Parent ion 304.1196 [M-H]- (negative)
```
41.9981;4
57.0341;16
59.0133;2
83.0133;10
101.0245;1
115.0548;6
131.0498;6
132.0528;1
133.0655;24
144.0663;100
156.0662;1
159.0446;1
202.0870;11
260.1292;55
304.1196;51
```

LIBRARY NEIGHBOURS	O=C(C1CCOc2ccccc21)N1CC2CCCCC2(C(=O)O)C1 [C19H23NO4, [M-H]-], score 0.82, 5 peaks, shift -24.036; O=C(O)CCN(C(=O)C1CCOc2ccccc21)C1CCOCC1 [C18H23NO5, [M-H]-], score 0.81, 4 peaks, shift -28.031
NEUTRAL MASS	305.1263
FORMULA	C16H19NO5
SMILES	c1ccc2c(c1)CCOC2C(=O)N1CCOCC1CC(=O)O
INSTRUMENT	Orbitrap ID-X
COLLISION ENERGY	merged NCE 20/30/60
